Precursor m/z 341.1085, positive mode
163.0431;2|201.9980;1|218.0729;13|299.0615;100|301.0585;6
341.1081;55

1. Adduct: [M+H]+
2. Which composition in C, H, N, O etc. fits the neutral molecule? C14H17FN4O3S
3. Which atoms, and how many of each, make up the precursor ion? C14H18FN4O3S+
4. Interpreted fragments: 299.0615 C11H12FN4O3S+; 218.0729 C11H9FN3O+
5. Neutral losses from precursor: C3H6 (propene) to 299.0615
6. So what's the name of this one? 2-fluoro-N-(1-methyl-1H-pyrazol-4-yl)-5-[(propan-2-yl)sulfamoyl]benzamide
7. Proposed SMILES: c1cc(F)c(C(=O)Nc2cnn(C)c2)cc1S(=O)(=O)NC(C)C
8. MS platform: Bruker timsTOF Pro 2
9. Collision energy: 20 eV
10. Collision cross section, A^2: 189.8
